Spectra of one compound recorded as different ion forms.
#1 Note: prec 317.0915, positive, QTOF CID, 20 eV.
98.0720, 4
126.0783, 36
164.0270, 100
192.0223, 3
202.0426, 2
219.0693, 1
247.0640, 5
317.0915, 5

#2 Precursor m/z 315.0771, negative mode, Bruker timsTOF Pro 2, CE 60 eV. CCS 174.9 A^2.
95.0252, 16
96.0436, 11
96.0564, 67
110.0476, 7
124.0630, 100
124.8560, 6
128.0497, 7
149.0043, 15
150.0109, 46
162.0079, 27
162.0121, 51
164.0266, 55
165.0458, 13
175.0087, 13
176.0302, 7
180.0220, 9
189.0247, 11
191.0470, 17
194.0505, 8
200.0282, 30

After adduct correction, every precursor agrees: 316.0842 from 317.0915 as [M+H]+, 316.0844 from 315.0771 as [M-H]-.
{"formula": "C14H13ClN6O", "fragments": "from the [M+H]+ precursor, 247.0640 C13H12ClN2O+, 192.0223 C10H7ClNO+, 164.0270 C9H7ClN+, 126.0783 C4H8N5+", "smiles": "O=C(Cc1c[nH]c2cc(Cl)ccc12)NC1(c2nnn[nH]2)CC1"}
